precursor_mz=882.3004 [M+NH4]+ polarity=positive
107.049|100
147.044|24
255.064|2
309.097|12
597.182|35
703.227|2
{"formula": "C40H48O21", "rdbe": "17", "class": "Carboxylic acids and derivatives / Pentacarboxylic acids and derivatives", "smiles": "CC(C)CC1(C(=O)OCc2ccc(OC3OC(CO)C(O)C(O)C3O)cc2)CC(=O)OC(C(=O)O)CC(=O)OCC2OC(O1)C(OC(=O)C=Cc1ccc(O)cc1)C(O)C2O", "instrument": "Orbitrap ID-X", "collision_energy": "NCE 15%"}
